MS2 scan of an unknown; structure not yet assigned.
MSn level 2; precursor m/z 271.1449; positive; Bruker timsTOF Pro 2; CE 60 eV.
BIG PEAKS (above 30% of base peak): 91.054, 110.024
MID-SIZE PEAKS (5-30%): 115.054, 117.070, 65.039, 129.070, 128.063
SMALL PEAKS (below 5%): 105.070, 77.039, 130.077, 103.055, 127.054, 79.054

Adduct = [M+H]+
Fragments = 117.070 C9H9+; 115.054 C9H7+; 110.024 C5H4NO2+; 91.054 C7H7+; 65.039 C5H5+
Formula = C16H18N2O2
Groups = amide, benzene ring, pyrrolidine
Smiles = Cc1cc(C(=O)N2CCCC2Cc2ccccc2)no1
